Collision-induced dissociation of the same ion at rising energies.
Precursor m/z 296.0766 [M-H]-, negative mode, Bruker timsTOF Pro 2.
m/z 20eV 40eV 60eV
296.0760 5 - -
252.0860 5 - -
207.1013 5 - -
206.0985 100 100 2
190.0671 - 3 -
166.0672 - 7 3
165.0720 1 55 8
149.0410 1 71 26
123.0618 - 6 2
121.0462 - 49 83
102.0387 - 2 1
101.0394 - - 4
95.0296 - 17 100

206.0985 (C12H13FNO-) rules the low-energy spectrum, and 95.0296 (C6H4F-) rules the high-energy one.
Peak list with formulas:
206.0985 C12H13FNO-; 149.0410 C9H6FO-; 121.0462 C8H6F-; 95.0296 C6H4F-
Deduce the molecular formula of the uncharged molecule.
C14H16FNO3S
Name:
3-[3-(4-fluorophenyl)propanamido]thiolane-3-carboxylic acid
Any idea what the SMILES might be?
O=C(CCc1ccc(F)cc1)NC1(C(=O)O)CCSC1
